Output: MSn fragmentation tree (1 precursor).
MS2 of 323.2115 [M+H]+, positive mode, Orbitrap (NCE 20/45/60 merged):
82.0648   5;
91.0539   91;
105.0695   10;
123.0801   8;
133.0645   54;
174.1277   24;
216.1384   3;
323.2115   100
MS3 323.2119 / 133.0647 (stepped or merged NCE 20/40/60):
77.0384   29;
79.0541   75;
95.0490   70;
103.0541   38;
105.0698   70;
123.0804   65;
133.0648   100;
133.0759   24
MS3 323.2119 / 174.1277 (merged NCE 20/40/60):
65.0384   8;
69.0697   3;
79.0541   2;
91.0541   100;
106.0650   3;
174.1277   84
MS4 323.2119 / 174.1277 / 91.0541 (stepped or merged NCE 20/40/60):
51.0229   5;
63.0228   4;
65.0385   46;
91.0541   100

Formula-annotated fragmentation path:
C21H27N2O+, minus C12H18N2 gives C9H9O+
C21H27N2O+, minus C9H11NO gives C12H16N+, minus C5H9N gives C7H7+
FORMULA: C21H26N2O
SMILES: Cc1cc(C)cc(C(=O)NC2CCN(Cc3ccccc3)CC2)c1
